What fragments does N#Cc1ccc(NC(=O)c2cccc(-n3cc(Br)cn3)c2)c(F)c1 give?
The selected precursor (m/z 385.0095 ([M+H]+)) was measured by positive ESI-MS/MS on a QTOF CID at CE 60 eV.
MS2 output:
# ProductMz | relative abundance | annotation
220.971 | 238 | C9H6BrN2+
144.067 | 143 | C9H8N2+
142.053 | 999 | C9H6N2+
135.036 | 198 | C7H4FN2+
116.049 | 232 | 
115.042 | 238 | 
108.025 | 260 | C6H3FN+
Collision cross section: 193.2
